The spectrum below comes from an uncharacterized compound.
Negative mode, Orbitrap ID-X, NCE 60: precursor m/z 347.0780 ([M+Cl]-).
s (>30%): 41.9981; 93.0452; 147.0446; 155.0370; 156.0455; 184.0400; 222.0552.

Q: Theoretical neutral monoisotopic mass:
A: 312.1086
Q: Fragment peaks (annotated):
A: 156.0455 C10H6NO-; 147.0446 C9H7O2-; 93.0452 C5H5N2-
Q: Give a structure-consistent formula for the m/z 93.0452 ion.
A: C5H5N2-
Q: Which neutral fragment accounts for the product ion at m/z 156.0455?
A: C5H9ClF3NO
Q: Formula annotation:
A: C15H15F3N2O2
Q: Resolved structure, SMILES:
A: N#CCCCNC(=O)C1Cc2ccccc2OC1C(F)(F)F
